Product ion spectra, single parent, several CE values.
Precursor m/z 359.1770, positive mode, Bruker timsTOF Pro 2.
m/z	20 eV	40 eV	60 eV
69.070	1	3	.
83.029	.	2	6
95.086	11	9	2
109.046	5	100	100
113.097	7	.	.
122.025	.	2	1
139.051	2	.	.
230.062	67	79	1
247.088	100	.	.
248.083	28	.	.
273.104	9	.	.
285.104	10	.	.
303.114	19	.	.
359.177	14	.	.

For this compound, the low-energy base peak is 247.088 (C13H12FN2O2+) and the high-energy base peak is 109.046 (C7H6F+).
Which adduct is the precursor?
[M+H]+
MS2 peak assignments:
303.114 C16H16FN2O3+; 285.104 C16H14FN2O2+; 247.088 C13H12FN2O2+; 230.062 C13H9FNO2+; 109.046 C7H6F+; 95.086 C7H11+
Which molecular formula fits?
C20H23FN2O3
Proposed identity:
N-(2,2-dimethyloxan-4-yl)-2-[(2-fluorophenyl)methoxy]pyridine-3-carboxamide
In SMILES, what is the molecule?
CC1(C)CC(NC(=O)c2cccnc2OCc2ccccc2F)CCO1
